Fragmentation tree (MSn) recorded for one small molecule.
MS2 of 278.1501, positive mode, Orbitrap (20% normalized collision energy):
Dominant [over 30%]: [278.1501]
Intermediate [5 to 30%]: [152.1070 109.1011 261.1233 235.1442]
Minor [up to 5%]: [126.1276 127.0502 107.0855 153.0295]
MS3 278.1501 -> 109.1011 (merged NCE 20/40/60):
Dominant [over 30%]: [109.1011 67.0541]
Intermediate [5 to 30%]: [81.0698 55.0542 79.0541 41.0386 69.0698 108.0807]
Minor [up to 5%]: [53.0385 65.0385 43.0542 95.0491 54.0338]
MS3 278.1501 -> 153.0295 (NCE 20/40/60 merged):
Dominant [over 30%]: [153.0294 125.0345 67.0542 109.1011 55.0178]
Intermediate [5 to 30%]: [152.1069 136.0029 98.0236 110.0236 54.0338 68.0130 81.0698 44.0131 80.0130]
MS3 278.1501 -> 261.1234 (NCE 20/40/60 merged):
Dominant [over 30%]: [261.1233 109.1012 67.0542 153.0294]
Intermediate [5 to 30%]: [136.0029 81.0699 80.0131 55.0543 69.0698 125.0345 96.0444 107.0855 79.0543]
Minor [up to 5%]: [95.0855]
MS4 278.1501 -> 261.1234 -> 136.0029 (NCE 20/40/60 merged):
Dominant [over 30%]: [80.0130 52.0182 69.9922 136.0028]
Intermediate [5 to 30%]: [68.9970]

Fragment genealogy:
C14H20N3O3+ -(C6H7N3O3)-> C8H13+
C14H20N3O3+ -(C8H15N)-> C6H5N2O3+
C14H20N3O3+ -(H3N)-> C14H17N2O3+ -(C8H15N)-> C6H2NO3+
ADDUCT: [M+H]+
FORMULA: C14H19N3O3
SMILES: c1(=O)[nH]c(CC(=O)N2CC3CC(C)(C)C3C2)cc(=O)[nH]1
